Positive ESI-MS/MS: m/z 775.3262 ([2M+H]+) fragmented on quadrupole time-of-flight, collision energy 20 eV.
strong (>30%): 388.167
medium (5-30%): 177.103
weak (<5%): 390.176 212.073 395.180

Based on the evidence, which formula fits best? C23H21N3O3. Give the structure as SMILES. O=C(CNC(=O)c1ccc2ccccc2c1)Nc1ccccc1N1CCCC1=O.
